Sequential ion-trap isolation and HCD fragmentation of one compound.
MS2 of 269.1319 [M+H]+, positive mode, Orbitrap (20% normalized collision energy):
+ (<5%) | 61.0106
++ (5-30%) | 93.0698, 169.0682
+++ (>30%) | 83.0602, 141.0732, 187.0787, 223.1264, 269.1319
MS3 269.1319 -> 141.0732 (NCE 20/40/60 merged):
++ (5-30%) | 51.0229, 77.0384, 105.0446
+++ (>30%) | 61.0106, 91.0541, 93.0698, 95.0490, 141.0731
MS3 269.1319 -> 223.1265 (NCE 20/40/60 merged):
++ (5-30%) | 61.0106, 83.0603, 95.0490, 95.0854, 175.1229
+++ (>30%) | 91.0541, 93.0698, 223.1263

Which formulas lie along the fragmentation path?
C13H21N2O2S+ -(C5H8N2O2)-> C8H13S+
C13H21N2O2S+ -(CH2O2)-> C12H19N2S+
Question: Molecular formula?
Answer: C13H20N2O2S
Question: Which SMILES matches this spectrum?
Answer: CSCC1CCC(C(=O)O)(n2cc(C)cn2)CC1
